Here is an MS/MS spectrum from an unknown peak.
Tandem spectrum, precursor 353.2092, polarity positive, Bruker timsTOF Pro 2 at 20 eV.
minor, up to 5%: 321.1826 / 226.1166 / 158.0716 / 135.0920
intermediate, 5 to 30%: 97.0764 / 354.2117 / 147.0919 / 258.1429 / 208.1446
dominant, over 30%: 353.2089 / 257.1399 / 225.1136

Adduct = [M+H]+
Neutral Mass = 352.2012
Precursor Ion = C19H25N6O+
Fragments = 257.1399 C14H17N4O+, 225.1136 C13H13N4+, 208.1446 C11H18N3O+, 147.0919 C9H11N2+, 97.0764 C5H9N2+
Formula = C19H24N6O
Rdbe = 11
Groups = methoxy, tertiary amine, benzene ring, pyrrolidine, imidazole
Smiles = COC1CC(c2nc(C)c(C)[nH]2)N(Cc2ncnn2-c2ccccc2)C1
